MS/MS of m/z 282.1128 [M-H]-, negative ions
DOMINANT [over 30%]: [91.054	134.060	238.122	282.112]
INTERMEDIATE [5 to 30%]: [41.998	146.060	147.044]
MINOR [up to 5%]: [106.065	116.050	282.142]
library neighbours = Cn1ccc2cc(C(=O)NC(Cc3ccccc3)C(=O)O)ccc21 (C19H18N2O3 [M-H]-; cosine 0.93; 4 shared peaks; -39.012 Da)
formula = C17H17NO3
name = p-toluic-acid L-phenylalanine
smiles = Cc1ccc(C(=O)NC(Cc2ccccc2)C(=O)O)cc1
instrument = Orbitrap ID-X
collision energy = NCE 20%
